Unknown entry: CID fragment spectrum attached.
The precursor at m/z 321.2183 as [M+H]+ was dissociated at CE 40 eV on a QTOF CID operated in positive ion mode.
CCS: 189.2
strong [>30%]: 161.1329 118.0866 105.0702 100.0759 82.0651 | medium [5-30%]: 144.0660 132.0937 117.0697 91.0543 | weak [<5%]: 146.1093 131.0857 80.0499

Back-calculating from [M+H]+, 321.2183 - 1.0073 yields a neutral mass of 320.2110 Da.
Candidates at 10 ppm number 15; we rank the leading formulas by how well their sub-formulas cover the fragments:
C18H28N2O3 +3.2 ppm, 98%
C11H25FN8O2 +8.0 ppm, 83%
C12H29N6O2P +6.4 ppm, 68%
C15H29FN2O4 -0.4 ppm, 62%
C15H32N2O3S -7.3 ppm, 62%
On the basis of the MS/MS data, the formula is C18H28N2O3 (+3.2 ppm; 6 rings and double bonds).
The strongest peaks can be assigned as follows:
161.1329 C12H17+, loss of C6H12N2O3
132.0937 C10H12+, loss of C8H17N2O3
118.0866 C5H12NO2+, loss of C13H17NO
100.0759 C5H10NO+, loss of C13H19NO2
82.0651 C5H8N+, loss of C13H21NO3
Product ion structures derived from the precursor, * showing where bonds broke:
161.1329 *Cc1ccc(C(C)(C)CC)cc1
118.0866 *N1CC(O)CC1CO
Our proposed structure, CCC(C)(C)c1ccc(CNC(=O)N2CC(O)CC2CO)cc1, matches the formula C18H28N2O3.
